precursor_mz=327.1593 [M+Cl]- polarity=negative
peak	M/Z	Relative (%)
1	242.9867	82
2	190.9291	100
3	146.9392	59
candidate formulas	C15H24N4O2 (-0.1 ppm), C15H32OS2 (+1.5 ppm), C8H24N10S (-2.4 ppm), C12H25FN4O3 (-4.0 ppm), C14H28O6 (+4.5 ppm); 6 CHNOPSFCl formulas within 5 ppm
formula	C15H24N4O2
instrument	Orbitrap ID-X
collision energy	15% (normalized)
